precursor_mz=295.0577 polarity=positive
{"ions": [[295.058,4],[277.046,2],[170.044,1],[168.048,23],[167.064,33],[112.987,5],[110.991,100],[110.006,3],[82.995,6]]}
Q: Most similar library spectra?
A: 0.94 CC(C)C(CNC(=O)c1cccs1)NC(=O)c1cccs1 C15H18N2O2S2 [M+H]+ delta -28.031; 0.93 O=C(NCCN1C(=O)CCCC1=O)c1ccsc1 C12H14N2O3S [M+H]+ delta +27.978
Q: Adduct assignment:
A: [M+H]+
Q: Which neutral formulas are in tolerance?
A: C13H14N2O2S2 (+2.6 ppm), C9H15Cl2F3N2O (-3.2 ppm), C17H10O5 (-8.2 ppm), C8H12FN4O5P (-8.5 ppm), C7H10F4N2O6 (+9.9 ppm); 67 CHNOPSFCl formulas within 10 ppm
Q: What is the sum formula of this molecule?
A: C13H14N2O2S2
Q: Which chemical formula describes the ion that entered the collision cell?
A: C13H15N2O2S2+
Q: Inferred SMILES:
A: CC(CNC(=O)c1cccs1)NC(=O)c1cccs1
Q: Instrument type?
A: Bruker timsTOF Pro 2
Q: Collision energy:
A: 20/40/60 eV combined
Q: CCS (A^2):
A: 166.8
